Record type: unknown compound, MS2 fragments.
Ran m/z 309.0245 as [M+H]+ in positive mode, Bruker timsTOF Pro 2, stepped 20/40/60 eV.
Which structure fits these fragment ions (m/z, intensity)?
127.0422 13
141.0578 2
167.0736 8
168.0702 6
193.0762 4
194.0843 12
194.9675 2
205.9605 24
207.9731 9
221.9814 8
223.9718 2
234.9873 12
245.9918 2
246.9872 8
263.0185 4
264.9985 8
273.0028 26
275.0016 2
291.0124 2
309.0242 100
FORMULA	C13H13BrN2O2
SMILES	OC1CN(c2ccc3cc(Br)ccc3n2)CC1O
